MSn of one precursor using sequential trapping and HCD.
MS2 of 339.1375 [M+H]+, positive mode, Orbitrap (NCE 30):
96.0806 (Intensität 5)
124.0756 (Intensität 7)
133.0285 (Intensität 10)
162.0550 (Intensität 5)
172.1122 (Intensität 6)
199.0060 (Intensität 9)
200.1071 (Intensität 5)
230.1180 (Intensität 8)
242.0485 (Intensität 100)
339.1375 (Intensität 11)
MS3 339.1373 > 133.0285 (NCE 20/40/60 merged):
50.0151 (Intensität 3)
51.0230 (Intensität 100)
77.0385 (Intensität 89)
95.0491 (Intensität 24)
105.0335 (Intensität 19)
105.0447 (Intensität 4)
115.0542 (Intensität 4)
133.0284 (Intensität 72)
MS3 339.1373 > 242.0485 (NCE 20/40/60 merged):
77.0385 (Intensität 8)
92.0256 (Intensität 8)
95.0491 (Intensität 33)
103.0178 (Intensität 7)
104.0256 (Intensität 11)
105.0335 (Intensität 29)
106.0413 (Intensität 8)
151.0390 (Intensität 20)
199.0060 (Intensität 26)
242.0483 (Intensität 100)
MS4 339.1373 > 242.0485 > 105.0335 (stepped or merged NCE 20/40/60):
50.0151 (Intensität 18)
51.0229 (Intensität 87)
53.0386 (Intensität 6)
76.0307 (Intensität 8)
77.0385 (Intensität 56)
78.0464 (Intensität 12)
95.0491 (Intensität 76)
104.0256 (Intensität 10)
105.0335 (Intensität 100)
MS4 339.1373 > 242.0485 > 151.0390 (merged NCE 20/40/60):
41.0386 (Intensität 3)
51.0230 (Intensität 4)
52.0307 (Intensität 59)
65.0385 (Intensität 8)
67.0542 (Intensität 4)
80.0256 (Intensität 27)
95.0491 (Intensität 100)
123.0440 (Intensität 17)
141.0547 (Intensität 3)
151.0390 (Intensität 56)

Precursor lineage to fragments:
C16H23N2O4S+ -(C8H18N2O2S)-> C8H5O2+
C16H23N2O4S+ -(C6H11N)-> C10H12NO4S+ -(C3H7NO3S)-> C7H5O+
formula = C16H22N2O4S
smiles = C1CN(C(=O)c2ccc(OC)c(S(=O)(=O)N(C)C)c2)CCC1=C
